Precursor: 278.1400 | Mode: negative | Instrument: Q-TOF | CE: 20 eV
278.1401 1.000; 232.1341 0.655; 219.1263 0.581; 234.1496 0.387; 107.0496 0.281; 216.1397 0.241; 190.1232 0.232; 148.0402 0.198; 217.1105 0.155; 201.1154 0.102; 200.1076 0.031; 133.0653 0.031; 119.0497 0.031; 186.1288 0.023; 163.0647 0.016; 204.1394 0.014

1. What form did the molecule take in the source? [M-H]-
2. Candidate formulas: C15H21NO4 (+0.8 ppm), C10H22ClN5O2 (+3.8 ppm), C9H22N5O3P (+4.5 ppm), C13H18FN5O (-8.1 ppm), C13H20F3NO2 (+9.5 ppm); 13 CHNOPSFCl formulas within 10 ppm
3. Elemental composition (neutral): C15H21NO4
4. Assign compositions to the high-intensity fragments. 234.1496 C14H20NO2-; 232.1341 C14H18NO2-; 219.1263 C13H17NO2-
5. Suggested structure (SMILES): COc1ccc(C(=O)N(CC(=O)O)CC(C)(C)C)cc1
